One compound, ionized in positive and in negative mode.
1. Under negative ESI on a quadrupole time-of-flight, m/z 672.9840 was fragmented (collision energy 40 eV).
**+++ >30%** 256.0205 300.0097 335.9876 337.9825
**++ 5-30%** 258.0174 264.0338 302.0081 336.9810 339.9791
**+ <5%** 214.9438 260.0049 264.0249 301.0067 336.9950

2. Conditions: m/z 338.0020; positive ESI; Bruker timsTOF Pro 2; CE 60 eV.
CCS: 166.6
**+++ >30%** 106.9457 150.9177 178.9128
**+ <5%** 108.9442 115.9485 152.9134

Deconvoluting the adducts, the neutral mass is 336.9956 from 672.9840 as [2M-H]-, 336.9947 from 338.0020 as [M+H]+.
{"formula": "C12H13Cl2NO4S", "fragments": "from the [M+H]+ precursor, 178.9128 C5HCl2OS+; 150.9177 C4HCl2S+", "smiles": "O=C(c1cc(Cl)sc1Cl)N(CC(=O)O)C1CCOCC1", "name": "2-[1-(2,5-dichlorothiophen-3-yl)-N-(oxan-4-yl)formamido]acetic acid"}
